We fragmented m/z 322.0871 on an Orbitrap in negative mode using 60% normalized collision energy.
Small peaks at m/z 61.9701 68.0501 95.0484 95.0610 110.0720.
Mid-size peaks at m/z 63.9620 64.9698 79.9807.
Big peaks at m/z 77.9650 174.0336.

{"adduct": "[M-H]-", "formula": "C14H17N3O4S", "smiles": "Cc1cnn(C)c1S(=O)(=O)NCc1ccccc1CC(=O)O"}
